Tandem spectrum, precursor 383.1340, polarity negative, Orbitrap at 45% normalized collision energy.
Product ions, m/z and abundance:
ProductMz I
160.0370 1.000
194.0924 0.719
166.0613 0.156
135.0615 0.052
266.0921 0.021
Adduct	[M-H]-
Neutral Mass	384.1409
Precursor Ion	C17H18F3N4O3-
Formula	C17H19F3N4O3
Rdbe	9
Groups	amide; imide; tertiary amine; urea; benzene ring; piperidine; trifluoromethyl
Smiles	CN1C(=O)NC2(CCN(CC(=O)Nc3ccccc3C(F)(F)F)CC2)C1=O
